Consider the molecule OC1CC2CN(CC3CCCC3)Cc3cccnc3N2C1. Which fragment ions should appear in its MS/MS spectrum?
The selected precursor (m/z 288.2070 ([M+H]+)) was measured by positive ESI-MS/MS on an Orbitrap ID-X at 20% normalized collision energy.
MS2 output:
95.060, 0.51 = C5H7N2+ / 97.076, 0.02 = C5H9N2+ / 135.117, 0.13 = C10H15+ / 171.092, 0.18 = C11H11N2+ / 179.129, 0.18 / 189.102, 0.02 = C11H13N2O+ / 191.118, 0.51 = C11H15N2O+ / 288.207, 1.00 = C17H26N3O+
